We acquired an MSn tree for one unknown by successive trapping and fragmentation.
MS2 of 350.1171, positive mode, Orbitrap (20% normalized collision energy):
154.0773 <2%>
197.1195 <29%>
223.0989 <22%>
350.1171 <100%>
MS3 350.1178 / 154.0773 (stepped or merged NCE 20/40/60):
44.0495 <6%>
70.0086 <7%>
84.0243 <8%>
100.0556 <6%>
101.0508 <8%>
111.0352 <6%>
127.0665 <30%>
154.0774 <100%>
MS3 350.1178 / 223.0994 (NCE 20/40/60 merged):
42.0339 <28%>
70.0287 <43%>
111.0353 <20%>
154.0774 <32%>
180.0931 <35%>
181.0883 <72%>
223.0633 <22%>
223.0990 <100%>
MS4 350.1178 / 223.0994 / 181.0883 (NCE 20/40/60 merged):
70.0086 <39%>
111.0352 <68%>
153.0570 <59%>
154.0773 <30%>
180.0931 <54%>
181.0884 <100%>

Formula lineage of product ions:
C16H18ClFN5O+, minus C9H9ClN2O gives C7H9FN3+
Name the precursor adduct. [M+H]+. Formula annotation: C16H17ClFN5O. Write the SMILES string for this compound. Cc1ncnc(N2CCN(C(=O)Nc3ccccc3Cl)CC2)c1F. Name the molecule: N-(2-Chlorophenyl)-4-(5-fluoro-6-methylpyrimidin-4-yl)piperazine-1-carboxamide.
